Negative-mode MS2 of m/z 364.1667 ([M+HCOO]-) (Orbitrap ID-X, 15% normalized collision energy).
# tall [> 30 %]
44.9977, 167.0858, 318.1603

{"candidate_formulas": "C20H21N3O (+0.1 ppm), C10H19F2N9O (+1.4 ppm), C15H21F4N3 (+4.2 ppm), C13H18FN9 (+4.9 ppm); 11 CHNOPSFCl formulas within 5 ppm", "formula": "C20H21N3O", "fragments": "318.1603 C20H20N3O-", "smiles": "O=C(NCCCn1ccnc1)C(c1ccccc1)c1ccccc1"}
